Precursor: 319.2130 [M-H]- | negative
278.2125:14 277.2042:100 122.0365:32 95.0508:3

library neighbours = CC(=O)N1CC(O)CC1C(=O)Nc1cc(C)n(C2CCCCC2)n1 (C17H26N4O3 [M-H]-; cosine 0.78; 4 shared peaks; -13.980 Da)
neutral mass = 320.2212
candidate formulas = C10H25FN10O (+1.9 ppm), C17H28N4O2 (-3.0 ppm), C15H33N2O3P (-8.1 ppm); 14 CHNOPSFCl formulas within 10 ppm
formula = C17H28N4O2
fragments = 278.2125 C15H26N4O-; 277.2042 C15H25N4O-; 122.0365 C5H4N3O-
smiles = CC(=O)N1CCCCC1C(=O)Nc1cnn(CCC(C)C)c1C
instrument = Bruker timsTOF Pro 2
collision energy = 40 eV
ccs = 187.2
